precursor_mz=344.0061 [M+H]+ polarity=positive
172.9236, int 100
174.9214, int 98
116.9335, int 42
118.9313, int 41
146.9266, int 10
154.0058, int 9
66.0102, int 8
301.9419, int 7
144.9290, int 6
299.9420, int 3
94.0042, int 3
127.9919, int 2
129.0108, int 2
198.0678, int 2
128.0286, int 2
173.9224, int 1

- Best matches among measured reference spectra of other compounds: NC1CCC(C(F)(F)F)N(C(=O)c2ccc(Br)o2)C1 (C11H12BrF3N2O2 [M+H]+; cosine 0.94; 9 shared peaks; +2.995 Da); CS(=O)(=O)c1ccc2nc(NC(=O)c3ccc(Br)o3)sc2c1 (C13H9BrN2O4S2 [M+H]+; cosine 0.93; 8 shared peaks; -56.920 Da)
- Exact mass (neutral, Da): 342.9990
- Elemental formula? C12H14BrN3O2S
- Assign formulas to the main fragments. 172.9236 C5H2BrO2+, 144.9290 C4H2BrO+, 116.9335 C3H2Br+
- Proposed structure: CCC(CC)c1nnc(NC(=O)c2ccc(Br)o2)s1
- Instrument: Bruker timsTOF Pro 2
- Which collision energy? 60 eV
- CCS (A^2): 171.8
